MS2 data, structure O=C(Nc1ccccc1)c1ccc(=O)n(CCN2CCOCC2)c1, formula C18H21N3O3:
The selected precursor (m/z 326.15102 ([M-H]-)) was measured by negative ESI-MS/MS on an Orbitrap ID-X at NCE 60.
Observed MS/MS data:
mz,intensity,formula
94.02919,100,C5H4NO-
120.04463,11,
41.99803,10,CNO-
96.04484,9,C5H6NO-
213.06584,8,
